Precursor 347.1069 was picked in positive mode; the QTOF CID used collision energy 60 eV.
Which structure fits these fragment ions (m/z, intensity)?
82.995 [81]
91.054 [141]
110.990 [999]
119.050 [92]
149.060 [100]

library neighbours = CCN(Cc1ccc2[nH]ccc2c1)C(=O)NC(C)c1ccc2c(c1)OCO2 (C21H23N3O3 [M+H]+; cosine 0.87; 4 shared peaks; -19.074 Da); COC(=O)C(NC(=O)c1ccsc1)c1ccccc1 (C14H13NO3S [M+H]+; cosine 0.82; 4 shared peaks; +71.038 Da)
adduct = [M+H]+
formula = C17H18N2O4S
groups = amide, benzene ring, thiophene
smiles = O=C(CCNC(=O)c1ccsc1)NCCc1ccc2c(c1)OCO2
